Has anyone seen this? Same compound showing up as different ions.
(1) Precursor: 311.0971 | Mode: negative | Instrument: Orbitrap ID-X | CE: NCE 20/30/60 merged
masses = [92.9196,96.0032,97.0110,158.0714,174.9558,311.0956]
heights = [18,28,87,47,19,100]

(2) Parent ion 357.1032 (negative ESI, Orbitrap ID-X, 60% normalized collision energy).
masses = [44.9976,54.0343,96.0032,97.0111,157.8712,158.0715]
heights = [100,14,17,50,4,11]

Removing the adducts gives 312.1044 from 311.0971 as [M-H]-, 312.1050 from 357.1032 as [M+HCOO]-.
Q: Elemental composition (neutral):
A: C16H16N4OS
Q: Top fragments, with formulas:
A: from the [M-H]- precursor, 96.0032 C5H4S-
Q: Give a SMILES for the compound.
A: Cn1nc(-c2ccncc2)cc1CNC(=O)Cc1cccs1
